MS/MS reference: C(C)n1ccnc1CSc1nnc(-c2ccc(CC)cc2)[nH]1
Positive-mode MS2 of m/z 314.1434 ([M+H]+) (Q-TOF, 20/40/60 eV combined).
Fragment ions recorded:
peakList <- data.frame(masses = c(81.045, 109.077, 141.049, 174.103, 314.144),
  heights = c(21, 75, 5, 4, 100))
Collision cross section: 177.8
